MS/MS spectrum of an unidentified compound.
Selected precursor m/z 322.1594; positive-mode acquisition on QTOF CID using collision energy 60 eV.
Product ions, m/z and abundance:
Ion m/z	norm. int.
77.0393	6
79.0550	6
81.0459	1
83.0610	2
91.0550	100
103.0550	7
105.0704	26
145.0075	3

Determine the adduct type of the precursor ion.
[M+H]+
Neutral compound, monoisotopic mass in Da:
321.1511
What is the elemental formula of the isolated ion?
C16H24N3O2S+
Determine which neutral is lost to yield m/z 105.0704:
C8H15N3O2S
Which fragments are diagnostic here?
91.0550 = benzyl/tropylium; 77.0393 = phenyl
Neutral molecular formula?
C16H23N3O2S
What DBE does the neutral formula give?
7
What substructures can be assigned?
sulfonamide; benzene ring; pyrazole
Molecular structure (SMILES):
N(CC(Cc1ccccc1)C(C)C)S(=O)(=O)c1cnn(C)c1
